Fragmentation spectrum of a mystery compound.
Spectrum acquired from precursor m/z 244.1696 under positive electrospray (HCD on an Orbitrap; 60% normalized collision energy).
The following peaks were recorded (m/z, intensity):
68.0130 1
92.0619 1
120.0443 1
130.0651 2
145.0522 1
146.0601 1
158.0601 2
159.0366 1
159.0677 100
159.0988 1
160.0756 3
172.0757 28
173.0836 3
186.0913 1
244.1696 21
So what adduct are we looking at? [M+H]+
State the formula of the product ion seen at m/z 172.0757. C11H10NO+
Identify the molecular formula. C16H21NO
Chemical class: Organoheterocyclic compounds > Quinolines and derivatives
What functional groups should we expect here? benzene ring; pyridine
Please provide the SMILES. CCCCCCCc1cc(=O)c2ccccc2[nH]1
What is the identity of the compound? 2-heptylquinolin-4(1H)-one
In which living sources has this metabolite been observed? Ruta graveolens, Pseudomonas aeruginosa
